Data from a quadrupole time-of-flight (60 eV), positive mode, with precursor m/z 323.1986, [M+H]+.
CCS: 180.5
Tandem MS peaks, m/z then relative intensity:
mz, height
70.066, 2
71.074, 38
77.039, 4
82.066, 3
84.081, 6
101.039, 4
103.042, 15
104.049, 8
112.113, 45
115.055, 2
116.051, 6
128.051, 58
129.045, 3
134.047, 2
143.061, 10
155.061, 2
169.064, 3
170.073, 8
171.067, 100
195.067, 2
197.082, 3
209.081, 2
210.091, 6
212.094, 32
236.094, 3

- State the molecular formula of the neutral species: C18H22N6
- Top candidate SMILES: CN(C)C1CCC(Nc2cc(-c3ccccc3)nc3ncnn23)C1
- Identified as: rac-(1R,3S)-N1,N1-dimethyl-N3-{5-phenyl-[1,2,4]triazolo[1,5-a]pyrimidin-7-yl}cyclopentane-1,3-diamine
